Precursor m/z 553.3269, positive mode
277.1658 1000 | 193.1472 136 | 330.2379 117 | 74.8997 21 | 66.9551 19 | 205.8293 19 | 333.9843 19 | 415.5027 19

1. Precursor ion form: [2M+H]+
2. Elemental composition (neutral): C14H20N4O2
3. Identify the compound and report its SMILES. NC(=O)c1ccc(CNC(=O)CC2CCC(N)C2)cn1
4. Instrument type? Bruker timsTOF Pro 2
5. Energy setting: 20 eV
